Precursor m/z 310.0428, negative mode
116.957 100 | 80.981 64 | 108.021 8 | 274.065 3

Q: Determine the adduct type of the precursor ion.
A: [M-H]-
Q: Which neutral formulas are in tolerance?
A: C7H13ClF3N3O5 (+1.6 ppm), C13H14ClN3O2S (+1.8 ppm), C7H14F4N3O2PS (+6.5 ppm), C6H14ClF3N5O2P (-8.0 ppm); 70 CHNOPSFCl formulas within 10 ppm
Q: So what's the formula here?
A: C13H14ClN3O2S
Q: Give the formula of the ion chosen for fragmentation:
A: C13H13ClN3O2S-
Q: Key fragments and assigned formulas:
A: 116.957 C4H2ClS-, 108.021 C4H2N3O-, 80.981 C4HS-
Q: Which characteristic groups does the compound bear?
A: amide, thiophene, pyrazole, aryl chloride
Q: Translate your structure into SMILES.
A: O=C(Nc1cnn(CC2CCCO2)c1)c1ccc(Cl)s1
Q: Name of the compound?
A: 5-chloro-N-{1-[(oxolan-2-yl)methyl]-1H-pyrazol-4-yl}thiophene-2-carboxamide
Q: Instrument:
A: Bruker timsTOF Pro 2
Q: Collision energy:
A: 40 eV
Q: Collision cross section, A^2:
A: 175.2
